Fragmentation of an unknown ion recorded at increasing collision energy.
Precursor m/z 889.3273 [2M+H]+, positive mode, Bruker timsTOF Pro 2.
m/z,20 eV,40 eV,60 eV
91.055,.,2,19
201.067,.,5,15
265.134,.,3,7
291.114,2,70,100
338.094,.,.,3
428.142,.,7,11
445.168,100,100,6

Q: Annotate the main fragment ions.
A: 91.055 C7H7+
Q: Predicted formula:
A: C25H21FN4O3
Q: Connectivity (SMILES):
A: COc1cccc(-c2nn(Cc3ccccc3)cc2C(=O)Nc2ccc(F)c(C(N)=O)c2)c1
Q: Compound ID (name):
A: 1-benzyl-N-(3-carbamoyl-4-fluorophenyl)-3-(3-methoxyphenyl)-1H-pyrazole-4-carboxamide
